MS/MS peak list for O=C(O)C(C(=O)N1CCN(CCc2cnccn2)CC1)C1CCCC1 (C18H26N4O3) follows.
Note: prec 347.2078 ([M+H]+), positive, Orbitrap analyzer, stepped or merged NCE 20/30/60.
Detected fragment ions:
44.0494 (4), 55.0540 (7), 56.0493 (11), 70.0648 (16), 81.0696 (5), 83.0852 (10), 84.0679 (4), 98.0836 (9), 99.0915 (90), 101.1071 (10), 109.0646 (11), 193.1449 (100), 209.1649 (49), 253.1548 (29), 303.2184 (8), 347.2079 (5)
